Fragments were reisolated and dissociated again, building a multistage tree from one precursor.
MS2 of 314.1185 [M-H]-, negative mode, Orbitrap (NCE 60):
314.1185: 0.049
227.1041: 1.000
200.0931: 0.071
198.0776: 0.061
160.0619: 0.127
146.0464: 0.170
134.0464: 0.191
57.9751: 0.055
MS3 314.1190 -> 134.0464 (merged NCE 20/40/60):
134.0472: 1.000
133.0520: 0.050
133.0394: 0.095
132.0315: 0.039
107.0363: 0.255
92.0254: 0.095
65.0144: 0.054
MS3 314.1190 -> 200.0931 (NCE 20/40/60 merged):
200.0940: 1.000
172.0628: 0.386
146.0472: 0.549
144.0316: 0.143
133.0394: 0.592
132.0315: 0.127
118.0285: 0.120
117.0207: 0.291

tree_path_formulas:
C14H16N7S- -(C9H12N2S)-> C5H4N5-
C14H16N7S- -(C4H6N2S)-> C10H10N5-
Give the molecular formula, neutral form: C14H17N7S. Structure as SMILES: CCc1nnc(C2CCN(c3ncnc4nc[nH]c34)CC2)s1. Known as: 6-[4-(5-ethyl-1,3,4-thiadiazol-2-yl)piperidin-1-yl]-9H-purine.
